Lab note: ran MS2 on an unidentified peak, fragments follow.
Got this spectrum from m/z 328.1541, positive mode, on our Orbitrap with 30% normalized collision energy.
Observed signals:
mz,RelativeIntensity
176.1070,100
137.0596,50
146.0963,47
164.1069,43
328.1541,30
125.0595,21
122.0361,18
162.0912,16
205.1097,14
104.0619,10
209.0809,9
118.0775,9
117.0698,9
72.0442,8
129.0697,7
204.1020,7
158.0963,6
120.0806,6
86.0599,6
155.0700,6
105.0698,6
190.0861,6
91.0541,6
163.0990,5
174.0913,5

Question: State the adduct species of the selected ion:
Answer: [M+H]+
Question: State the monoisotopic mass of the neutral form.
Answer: 327.1471
Question: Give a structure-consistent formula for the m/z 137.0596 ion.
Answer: C8H9O2+
Question: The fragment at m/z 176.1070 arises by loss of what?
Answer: C8H8O3
Question: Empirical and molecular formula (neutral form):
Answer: C19H21NO4
Question: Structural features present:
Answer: amide; methoxy; benzene ring; morpholine
Question: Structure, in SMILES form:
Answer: c1ccccc1C1CN(C(=O)COc2ccccc2OC)CCO1
